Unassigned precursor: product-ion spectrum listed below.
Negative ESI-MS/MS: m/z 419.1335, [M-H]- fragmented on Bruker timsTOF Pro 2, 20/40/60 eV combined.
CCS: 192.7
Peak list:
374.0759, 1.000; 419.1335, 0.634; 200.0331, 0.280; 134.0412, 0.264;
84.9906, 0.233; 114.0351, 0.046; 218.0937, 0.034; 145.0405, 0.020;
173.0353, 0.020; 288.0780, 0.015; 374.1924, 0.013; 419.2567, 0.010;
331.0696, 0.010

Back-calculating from [M-H]-, 419.1335 + 1.0073 yields a neutral mass of 420.1408 Da.
197 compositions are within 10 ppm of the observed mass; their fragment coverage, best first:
C20H19F3N4O3 -0.4 ppm, 99%
C21H23F2N2O3P -1.6 ppm, 99%
C15H20ClF3N8O +1.7 ppm, 99%
C13H19F3N10OS -2.0 ppm, 99%
Rather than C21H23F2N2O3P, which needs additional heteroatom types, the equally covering C20H19F3N4O3 is selected (-0.4 ppm, RDBE 12).
Subformula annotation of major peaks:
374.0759 C18H11F3N3O3-, loss of dimethylamine or ethylamine (C2H7N)
218.0937 C11H12N3O2-, loss of C9H6F3NO
200.0331 C9H5F3NO-, loss of C11H13N3O2
114.0351 C8H4N-, loss of C12H14F3N3O3
84.9906 CF3O-, loss of C19H18N4O2
Cleaved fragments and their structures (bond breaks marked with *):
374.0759 *C(=O)Nc1cccc(CNC(=O)c2cc3c(OC(F)(F)F)cccc3[nH]2)c1
218.0937 *C(=O)NCc1cccc(NC(=O)N(C)C)c1
200.0331 *c1cc2c(OC(F)(F)F)cccc2[nH]1
114.0351 *c1cc2c(*)cccc2[nH]1
We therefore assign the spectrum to CN(C)C(=O)Nc1cccc(CNC(=O)c2cc3c(OC(F)(F)F)cccc3[nH]2)c1, a compound of formula C20H19F3N4O3.
